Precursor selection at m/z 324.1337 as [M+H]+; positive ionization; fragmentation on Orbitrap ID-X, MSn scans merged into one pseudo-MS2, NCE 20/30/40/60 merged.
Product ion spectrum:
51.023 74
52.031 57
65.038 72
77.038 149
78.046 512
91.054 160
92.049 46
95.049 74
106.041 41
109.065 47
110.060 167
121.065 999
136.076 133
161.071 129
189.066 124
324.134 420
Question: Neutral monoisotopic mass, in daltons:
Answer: 323.1270
Question: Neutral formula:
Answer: C18H17N3O3
Question: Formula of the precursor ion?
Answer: C18H18N3O3+
Question: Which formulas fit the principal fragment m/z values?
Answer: 121.065 C8H9O+, 91.054 C7H7+, 78.046 C6H6+
Question: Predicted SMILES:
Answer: COc1ccc(CNC(=O)c2cnc3ccc(C)cn3c2=O)cc1
